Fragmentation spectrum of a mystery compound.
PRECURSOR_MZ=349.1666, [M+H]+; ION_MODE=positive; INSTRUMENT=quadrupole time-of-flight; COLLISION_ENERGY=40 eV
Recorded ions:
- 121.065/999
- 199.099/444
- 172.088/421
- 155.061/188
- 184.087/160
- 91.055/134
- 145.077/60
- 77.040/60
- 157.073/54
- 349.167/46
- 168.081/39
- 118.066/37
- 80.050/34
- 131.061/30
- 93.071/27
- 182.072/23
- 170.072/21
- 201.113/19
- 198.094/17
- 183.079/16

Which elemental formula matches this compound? C20H20N4O2. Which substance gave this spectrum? (2R)-2-methoxy-2-phenyl-1-[4-(pyridin-3-yl)-3H,4H,5H,6H,7H-imidazo[4,5-c]pyridin-5-yl]ethan-1-one. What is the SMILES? COC(C(=O)N1CCc2nc[nH]c2C1c1cccnc1)c1ccccc1.
